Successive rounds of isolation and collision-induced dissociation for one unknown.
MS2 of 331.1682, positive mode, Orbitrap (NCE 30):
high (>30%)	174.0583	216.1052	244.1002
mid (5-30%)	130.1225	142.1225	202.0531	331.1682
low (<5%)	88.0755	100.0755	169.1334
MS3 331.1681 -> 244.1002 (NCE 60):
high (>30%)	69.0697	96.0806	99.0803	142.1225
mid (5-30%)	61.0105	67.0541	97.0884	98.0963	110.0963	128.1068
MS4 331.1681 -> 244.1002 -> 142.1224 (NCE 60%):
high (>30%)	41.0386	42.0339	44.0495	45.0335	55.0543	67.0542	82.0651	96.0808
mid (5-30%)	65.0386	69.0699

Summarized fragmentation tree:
C15H27N2O4S+ -(C4H9NO)-> C11H18NO3S+ -(C3H2O2S)-> C8H16NO+
Q: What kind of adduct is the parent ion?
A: [M+H]+
Q: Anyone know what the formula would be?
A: C15H26N2O4S
Q: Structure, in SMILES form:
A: COC1CN(C(=O)CSCC(=O)N2CCOCC2)CCC1C
